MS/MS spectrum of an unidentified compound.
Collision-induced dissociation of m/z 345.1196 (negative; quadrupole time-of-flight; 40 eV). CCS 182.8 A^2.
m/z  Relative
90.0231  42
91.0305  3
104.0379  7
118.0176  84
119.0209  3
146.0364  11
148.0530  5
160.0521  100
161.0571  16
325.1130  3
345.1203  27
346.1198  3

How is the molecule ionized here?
[M-H]-
Top-ranked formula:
C17H19FN4OS
Any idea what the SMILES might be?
c1[nH]c(C#N)cc1C(=O)N(C)CC1CC(F)CN1Cc1cccs1
